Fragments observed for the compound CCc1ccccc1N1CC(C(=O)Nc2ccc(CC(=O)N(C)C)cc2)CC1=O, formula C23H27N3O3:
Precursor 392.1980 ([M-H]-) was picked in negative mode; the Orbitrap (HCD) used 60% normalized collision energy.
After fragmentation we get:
tall [over 30%]: 159.0683 177.1027 231.1132
medium [5 to 30%]: 41.9981 53.0028 156.0813 174.0918 259.1075
short [up to 5%]: 55.0185 80.9977 120.0813 122.0605 146.0609 162.0916 187.0637 202.0864 203.0822
